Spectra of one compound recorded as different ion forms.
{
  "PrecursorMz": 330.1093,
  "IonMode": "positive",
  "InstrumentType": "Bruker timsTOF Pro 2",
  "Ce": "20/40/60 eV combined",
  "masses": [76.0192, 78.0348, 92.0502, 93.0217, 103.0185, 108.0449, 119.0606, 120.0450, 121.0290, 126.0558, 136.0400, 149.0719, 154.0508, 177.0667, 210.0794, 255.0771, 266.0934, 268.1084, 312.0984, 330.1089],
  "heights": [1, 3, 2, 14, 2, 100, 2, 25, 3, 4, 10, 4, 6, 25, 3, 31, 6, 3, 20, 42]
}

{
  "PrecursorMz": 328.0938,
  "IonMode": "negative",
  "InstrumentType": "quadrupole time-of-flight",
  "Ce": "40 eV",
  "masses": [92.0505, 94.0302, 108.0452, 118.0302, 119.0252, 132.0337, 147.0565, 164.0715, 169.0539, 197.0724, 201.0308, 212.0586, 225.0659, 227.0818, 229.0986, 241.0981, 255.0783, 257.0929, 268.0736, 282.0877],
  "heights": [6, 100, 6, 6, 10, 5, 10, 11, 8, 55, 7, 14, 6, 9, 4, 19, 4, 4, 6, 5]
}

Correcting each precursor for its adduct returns 329.1020 from 330.1093 as [M+H]+; 329.1011 from 328.0938 as [M-H]-.
Question: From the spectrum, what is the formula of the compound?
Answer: C16H15N3O5
Question: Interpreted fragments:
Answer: from the [M+H]+ precursor, 312.0984 C16H14N3O4+; 255.0771 C14H11N2O3+; 177.0667 C9H9N2O2+; 120.0450 C7H6NO+; 108.0449 C6H6NO+
Question: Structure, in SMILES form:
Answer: COc1ccnc(C(=O)Nc2ccc(C(=O)NCC(=O)O)cc2)c1
